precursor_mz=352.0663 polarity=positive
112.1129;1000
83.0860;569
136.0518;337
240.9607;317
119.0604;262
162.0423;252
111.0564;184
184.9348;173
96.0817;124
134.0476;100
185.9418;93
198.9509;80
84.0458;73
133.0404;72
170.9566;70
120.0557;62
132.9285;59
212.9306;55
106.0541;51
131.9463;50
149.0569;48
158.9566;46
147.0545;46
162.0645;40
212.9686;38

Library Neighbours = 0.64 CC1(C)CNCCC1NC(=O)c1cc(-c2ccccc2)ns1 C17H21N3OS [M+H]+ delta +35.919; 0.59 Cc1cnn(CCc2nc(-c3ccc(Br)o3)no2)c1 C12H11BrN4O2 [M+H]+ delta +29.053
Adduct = [M+H]+
Formula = C15H18BrN3O2
Precursor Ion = C15H19BrN3O2+
Fragments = 136.0518 C6H6N3O+; 112.1129 C7H14N+; 83.0860 C6H11+
Groups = tertiary amine, furan, aryl bromide
Smiles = Brc1ccc(-c2noc(C3CN(C4CCCCC4)C3)n2)o1
Instrument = Bruker timsTOF Pro 2
Collision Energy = 40 eV
Ccs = 180.9
